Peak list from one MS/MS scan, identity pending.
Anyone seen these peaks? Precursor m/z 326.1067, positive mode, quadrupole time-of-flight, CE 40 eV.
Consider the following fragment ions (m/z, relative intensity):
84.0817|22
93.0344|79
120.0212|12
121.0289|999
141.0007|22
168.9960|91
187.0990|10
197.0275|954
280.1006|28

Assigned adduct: [M+H]+. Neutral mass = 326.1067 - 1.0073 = 325.0994 Da.
Even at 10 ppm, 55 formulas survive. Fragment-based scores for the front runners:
C15H17ClFN3O2 +0.3 ppm, 100%
C10H14F3N5O4 -1.1 ppm, 100%
C13H13F2N5O3 +2.4 ppm, 100%
C15H19NO5S +3.2 ppm, 100%
C15H19NO5S and C10H14F3N5O4 explain the fragments about equally well. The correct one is C15H19NO5S (+3.2 ppm, RDBE 7).
Assigned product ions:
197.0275 C9H9O3S+, loss of C6H11NO2
168.9960 C7H5O3S+, loss of C8H15NO2
121.0289 C7H5O2+, loss of C8H15NO3S
93.0344 C6H5O+, loss of C9H15NO4S
Interpreted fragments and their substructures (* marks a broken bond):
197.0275 *C(=O)c1ccc(S(=O)(=O)CC)cc1
168.9960 *C(=O)c1ccc(S(*)(=O)=O)cc1
Our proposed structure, CCS(=O)(=O)c1ccc(C(=O)N2CCCC(C(=O)O)C2)cc1, matches the formula C15H19NO5S.
